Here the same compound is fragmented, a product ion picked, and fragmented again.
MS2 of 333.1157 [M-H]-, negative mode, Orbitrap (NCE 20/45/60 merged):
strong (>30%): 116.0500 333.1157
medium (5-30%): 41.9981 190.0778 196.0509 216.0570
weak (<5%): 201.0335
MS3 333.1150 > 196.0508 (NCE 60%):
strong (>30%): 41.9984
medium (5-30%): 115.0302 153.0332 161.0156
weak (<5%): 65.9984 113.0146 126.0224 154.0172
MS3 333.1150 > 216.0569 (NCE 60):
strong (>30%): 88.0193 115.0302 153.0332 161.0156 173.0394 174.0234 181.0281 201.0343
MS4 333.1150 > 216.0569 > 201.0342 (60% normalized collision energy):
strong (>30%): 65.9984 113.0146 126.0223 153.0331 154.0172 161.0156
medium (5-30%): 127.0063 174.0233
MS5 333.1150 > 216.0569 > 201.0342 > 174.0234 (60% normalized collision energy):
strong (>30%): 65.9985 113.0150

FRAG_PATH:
C19H14FN4O- -(C8H8FN)-> C11H6N3O-
formula: C19H15FN4O
smiles: C(#N)c1cccc(C(=O)Nc2ccc(-n3ccnc3C)c(F)c2)c1C
